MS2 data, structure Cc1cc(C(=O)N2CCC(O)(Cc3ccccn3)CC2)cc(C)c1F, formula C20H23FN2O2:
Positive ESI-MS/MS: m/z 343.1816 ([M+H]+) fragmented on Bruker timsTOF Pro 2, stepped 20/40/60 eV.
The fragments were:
103.055,12;
123.061,40 "C8H8F+";
146.097,28;
151.056,100 "C9H8FO+";
158.097,62;
175.124,8;
325.171,96 "C20H22FN2O+";
343.182,16 "C20H24FN2O2+"
